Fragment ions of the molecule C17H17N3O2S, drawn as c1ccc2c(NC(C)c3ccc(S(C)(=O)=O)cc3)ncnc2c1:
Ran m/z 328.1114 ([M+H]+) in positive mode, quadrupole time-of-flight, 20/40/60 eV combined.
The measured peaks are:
strong (>30%): 146.072 [C8H8N3+] 328.112 [C17H18N3O2S+] 129.045 [C8H5N2+]
medium (5-30%): 121.066 102.035
weak (<5%): 103.055 [C8H7+] 77.039 [C6H5+] 183.048 [C9H11O2S+] 91.055 [C7H7+] 93.071 119.061
